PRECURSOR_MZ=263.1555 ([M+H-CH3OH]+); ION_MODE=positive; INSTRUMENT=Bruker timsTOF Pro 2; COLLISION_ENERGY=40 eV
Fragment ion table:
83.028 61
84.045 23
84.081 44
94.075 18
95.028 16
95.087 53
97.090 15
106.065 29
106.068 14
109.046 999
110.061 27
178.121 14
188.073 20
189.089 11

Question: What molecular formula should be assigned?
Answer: C16H23FN2O2
Question: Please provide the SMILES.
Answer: COCCC1(CNC(=O)NCc2ccc(F)cc2)CCC1
Question: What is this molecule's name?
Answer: 1-[(4-fluorophenyl)methyl]-3-{[1-(2-methoxyethyl)cyclobutyl]methyl}urea
